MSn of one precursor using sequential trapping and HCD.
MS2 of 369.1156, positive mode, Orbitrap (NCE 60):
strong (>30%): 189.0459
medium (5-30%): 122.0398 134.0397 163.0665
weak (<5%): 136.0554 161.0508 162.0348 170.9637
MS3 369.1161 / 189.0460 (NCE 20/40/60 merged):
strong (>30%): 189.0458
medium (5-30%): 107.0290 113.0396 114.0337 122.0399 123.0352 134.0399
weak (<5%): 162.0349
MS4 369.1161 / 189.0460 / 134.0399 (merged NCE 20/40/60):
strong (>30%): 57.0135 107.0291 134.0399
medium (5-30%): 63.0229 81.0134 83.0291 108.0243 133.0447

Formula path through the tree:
C19H15F2N4O2+, minus C9H9FN2O gives C10H6FN2O+, minus C2HNO gives C8H5FN+
{"adduct": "[M+H]+", "formula": "C19H14F2N4O2", "smiles": "C=CC(=O)Nc1cc(NC(=O)c2cnn(-c3ccccc3F)c2)ccc1F"}
